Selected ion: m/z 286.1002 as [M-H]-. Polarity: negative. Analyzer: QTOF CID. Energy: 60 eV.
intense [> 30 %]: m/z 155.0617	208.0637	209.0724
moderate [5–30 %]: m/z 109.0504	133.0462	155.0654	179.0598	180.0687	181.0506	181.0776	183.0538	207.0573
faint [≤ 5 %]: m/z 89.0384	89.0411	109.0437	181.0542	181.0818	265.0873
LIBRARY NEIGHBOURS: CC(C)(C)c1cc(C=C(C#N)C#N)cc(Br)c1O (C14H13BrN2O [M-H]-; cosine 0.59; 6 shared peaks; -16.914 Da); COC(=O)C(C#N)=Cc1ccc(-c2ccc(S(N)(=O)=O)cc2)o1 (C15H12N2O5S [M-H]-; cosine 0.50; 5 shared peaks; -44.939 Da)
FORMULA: C15H14FN3O2
PRECURSOR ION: C15H13FN3O2-
FRAGMENTS: 209.0724 C13H9N2O-, 208.0637 C13H8N2O-, 180.0687 C12H8N2-
SMILES: CNC(=O)c1cnc(C=Cc2cc(C)ccc2F)[nH]c1=O
